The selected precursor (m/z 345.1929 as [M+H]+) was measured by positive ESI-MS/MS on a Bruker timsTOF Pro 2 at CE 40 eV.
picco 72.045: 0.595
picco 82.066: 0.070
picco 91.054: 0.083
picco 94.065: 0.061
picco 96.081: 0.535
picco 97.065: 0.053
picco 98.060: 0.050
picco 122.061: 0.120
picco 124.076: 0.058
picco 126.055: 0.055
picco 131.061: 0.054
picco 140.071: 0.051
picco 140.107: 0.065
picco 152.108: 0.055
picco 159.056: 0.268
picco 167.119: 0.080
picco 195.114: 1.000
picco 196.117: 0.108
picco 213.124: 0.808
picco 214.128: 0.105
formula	C18H24N4O3
fragments	159.056 C9H7N2O+, 96.081 C6H10N+, 72.045 C3H6NO+
smiles	Cc1ccc(-c2noc(N3CCCC(O)(CC(=O)N(C)C)C3)n2)cc1
